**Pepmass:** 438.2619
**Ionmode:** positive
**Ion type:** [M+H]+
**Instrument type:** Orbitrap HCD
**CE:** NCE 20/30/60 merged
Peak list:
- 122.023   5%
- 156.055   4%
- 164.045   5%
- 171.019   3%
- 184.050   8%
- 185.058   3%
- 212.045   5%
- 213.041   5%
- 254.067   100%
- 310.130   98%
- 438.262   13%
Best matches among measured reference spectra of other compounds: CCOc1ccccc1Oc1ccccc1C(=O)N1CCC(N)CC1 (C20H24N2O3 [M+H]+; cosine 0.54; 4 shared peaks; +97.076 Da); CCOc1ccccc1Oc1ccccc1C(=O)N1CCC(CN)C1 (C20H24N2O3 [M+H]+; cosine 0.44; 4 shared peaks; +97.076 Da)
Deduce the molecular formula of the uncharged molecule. C23H31N7O2
Annotated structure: c1(-n2ncc(C(=O)N3CCN(CCC)CC3)c2C)cc(-c2nc(C(C)(C)C)no2)ccn1
